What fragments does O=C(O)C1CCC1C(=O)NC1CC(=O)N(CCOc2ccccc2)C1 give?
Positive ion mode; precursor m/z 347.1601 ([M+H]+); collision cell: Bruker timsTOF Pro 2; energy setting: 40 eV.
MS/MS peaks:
M/Z        height
82.065     251
110.061    1000
127.087    78
153.067    75
176.107    28
204.102    146
